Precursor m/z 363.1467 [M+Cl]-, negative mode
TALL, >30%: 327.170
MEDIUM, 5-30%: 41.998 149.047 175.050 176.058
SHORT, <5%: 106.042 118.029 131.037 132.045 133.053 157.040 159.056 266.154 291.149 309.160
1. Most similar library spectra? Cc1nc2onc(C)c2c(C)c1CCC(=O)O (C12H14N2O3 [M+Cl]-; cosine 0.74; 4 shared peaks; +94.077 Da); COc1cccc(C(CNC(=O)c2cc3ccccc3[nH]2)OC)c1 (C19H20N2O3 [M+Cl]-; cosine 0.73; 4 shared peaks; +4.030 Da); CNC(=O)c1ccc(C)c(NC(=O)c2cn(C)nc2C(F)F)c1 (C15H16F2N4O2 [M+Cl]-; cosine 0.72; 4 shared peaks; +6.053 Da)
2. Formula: C19H24N2O3
3. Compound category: Benzenoids > Benzene and substituted derivatives > Benzoic acids and derivatives
4. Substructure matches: amide; phenol; alcohol; secondary amine; benzene ring
5. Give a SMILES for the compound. CC(CCc1ccccc1)NCC(O)c1ccc(O)c(C(N)=O)c1
6. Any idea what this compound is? labetalol
7. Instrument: Orbitrap ID-X
8. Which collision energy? merged NCE 15/20/60
